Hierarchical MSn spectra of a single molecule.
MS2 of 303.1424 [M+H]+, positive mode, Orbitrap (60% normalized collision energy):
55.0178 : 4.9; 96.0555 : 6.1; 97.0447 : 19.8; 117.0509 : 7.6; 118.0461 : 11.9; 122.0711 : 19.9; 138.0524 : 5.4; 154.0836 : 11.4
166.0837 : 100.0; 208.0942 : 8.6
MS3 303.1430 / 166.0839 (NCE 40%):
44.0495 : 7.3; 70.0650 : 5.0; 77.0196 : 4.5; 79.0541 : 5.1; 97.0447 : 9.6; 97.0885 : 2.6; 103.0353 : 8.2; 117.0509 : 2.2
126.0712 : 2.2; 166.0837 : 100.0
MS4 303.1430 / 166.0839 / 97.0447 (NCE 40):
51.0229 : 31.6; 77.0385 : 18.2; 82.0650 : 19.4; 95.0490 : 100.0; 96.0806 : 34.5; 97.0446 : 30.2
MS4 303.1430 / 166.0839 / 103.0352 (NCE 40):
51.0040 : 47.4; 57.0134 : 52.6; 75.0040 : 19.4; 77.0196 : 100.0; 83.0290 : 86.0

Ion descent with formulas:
C13H18F3N4O+, minus C6H7N3O gives C7H11F3N+, minus CH5F2N gives C6H6F+
C13H18F3N4O+, minus C6H7N3O gives C7H11F3N+, minus C2H6FN gives C5H5F2+
Best-fit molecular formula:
C13H17F3N4O
Write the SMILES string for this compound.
O=C(C1CCc2nncn2C1)N1CCC(C(F)(F)F)CC1
